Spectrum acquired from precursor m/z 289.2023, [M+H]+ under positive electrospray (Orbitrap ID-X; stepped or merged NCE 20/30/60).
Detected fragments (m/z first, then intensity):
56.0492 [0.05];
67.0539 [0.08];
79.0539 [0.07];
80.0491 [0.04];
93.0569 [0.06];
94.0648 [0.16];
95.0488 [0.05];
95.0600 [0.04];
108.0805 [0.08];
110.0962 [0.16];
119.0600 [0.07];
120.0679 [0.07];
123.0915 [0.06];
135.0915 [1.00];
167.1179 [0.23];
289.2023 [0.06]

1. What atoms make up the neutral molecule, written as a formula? C16H24N4O
2. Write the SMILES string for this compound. Cn1ncc(C2CC2)c1CNC(=O)C1NCC12CCCC2
